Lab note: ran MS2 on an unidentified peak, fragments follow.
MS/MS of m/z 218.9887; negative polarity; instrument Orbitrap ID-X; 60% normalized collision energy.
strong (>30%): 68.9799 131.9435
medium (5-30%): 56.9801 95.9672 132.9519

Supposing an [M-H]- ion, M works out to 218.9887 + 1.0073 = 219.9960 Da.
Accurate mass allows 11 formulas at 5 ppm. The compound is C8H9ClO3S (-0.5 ppm, 4 rings plus double bonds).
Peak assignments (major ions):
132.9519 C4H2ClOS-, loss of C4H6O2
131.9435 C4HClOS-, loss of C4H7O2
95.9672 C4OS-, loss of C4H8ClO2
Fragments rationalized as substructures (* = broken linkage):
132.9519 *Oc1cc(*)sc1Cl
131.9435 *Oc1cc(*)sc1Cl
Thus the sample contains 5-Chloro-4-isopropoxythiophene-2-carboxylic acid (C8H9ClO3S), drawn as CC(C)Oc1cc(C(=O)O)sc1Cl.
